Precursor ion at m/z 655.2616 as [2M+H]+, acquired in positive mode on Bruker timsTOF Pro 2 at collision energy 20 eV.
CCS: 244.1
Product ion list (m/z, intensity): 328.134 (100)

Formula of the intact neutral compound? C19H18FNO3. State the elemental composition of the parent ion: C38H37F2N2O6+.
